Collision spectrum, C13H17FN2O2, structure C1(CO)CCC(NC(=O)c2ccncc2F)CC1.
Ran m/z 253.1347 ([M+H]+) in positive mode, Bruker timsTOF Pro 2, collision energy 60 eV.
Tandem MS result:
98.041	100 "C5H5FN+"
78.034	15 "C5H4N+"
96.025	6 "C5H3FN+"
71.030	5
